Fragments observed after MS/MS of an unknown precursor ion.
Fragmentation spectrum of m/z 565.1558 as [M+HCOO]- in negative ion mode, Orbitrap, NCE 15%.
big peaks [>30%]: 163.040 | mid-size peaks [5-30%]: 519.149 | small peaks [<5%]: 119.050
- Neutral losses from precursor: CH2O2 (formic acid from the adduct) to 519.149
- Which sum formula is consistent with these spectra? C25H28O12
- Notes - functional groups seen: carboxylic acid; ester; alcohol; methoxy; glycoside; benzene ring
- What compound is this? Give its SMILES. COc1cc(C(=O)OCC2OC(Oc3ccccc3C=CC(=O)O)C(O)C(O)C2O)cc(OC)c1OC
